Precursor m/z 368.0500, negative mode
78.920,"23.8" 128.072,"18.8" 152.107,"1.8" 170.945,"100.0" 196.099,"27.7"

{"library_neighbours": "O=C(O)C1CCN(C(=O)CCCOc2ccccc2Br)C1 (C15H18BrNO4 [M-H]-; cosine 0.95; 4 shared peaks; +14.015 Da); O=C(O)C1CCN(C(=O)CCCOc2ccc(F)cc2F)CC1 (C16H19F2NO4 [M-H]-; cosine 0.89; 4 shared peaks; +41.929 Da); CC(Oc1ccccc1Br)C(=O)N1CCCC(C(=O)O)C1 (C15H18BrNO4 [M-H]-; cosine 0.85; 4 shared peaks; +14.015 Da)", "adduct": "[M-H]-", "formula": "C16H20BrNO4", "diagnostic_ions": "78.920 = bromide", "smiles": "O=C(O)C1CCN(C(=O)CCCOc2ccccc2Br)CC1", "instrument": "Bruker timsTOF Pro 2", "collision_energy": "40 eV", "ccs": "181.0"}
